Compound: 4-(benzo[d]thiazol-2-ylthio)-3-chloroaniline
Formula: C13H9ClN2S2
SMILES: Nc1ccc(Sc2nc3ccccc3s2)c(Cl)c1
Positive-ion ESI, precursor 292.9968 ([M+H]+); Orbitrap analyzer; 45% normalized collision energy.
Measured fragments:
strong (>30%): 127.0183
medium (5-30%): 157.9826 165.9781 257.0204
weak (<5%): 166.9860 260.0171
